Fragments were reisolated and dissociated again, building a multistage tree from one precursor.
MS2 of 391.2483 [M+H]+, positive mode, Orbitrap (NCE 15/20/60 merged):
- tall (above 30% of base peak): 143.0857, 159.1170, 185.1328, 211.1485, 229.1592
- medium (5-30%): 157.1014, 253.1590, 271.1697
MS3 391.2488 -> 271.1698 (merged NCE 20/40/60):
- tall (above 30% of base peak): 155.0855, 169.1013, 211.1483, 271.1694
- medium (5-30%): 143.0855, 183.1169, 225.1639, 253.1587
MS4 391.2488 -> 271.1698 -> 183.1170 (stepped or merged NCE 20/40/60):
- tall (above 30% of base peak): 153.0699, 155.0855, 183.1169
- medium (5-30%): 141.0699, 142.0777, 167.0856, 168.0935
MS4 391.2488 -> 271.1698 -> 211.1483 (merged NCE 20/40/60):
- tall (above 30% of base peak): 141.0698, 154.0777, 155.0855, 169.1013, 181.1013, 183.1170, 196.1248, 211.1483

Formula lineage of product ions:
C23H35O5+ -(C5H12O3)-> C18H23O2+ -(C4H8O2)-> C14H15+
C23H35O5+ -(C5H12O3)-> C18H23O2+ -(C2H4O2)-> C16H19+
FORMULA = C23H34O5
CLASS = Organoheterocyclic compounds > Lactones > Delta valerolactones
NP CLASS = Polyketides > Cyclic polyketides
NAME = Mevastatin
SMILES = CCC(C)C(=O)OC1CCC=C2C=CC(C)C(CCC3CC(O)CC(=O)O3)C21
REPORTED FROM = Penicillium javanicum, Penicillium citrinum, Penicillium aurantiogriseum
